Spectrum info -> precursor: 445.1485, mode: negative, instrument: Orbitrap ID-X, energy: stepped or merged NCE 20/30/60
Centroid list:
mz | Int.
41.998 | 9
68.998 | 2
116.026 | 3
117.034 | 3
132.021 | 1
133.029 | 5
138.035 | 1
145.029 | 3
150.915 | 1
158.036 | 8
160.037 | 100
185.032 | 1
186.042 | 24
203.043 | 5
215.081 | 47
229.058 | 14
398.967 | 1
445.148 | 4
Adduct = [M-H]-
Formula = C22H21F3N4O3
Smiles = CCOc1ccc(-c2ccc(=O)n(CCNC(=O)Nc3ccc(C(F)(F)F)cc3)n2)cc1
